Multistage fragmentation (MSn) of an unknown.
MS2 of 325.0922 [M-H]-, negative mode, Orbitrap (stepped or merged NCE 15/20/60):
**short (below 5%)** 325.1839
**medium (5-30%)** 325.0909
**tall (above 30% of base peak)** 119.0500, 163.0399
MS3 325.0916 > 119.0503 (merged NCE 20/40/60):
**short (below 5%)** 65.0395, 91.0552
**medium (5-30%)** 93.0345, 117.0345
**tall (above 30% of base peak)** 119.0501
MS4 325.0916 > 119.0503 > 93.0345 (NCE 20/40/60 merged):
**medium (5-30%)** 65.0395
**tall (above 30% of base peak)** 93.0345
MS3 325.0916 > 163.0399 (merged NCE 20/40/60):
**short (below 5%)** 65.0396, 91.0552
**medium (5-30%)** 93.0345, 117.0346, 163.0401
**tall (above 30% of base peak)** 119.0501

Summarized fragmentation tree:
C15H17O8- -(C7H10O7)-> C8H7O- -(C2H2)-> C6H5O-
C15H17O8- -(C6H10O5)-> C9H7O3-
Q: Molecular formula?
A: C15H18O8
Q: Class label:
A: Hydroxycinnamic acids and derivatives
Q: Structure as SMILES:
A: O=C(C=Cc1ccccc1O)OC1OC(CO)C(O)C(O)C1O
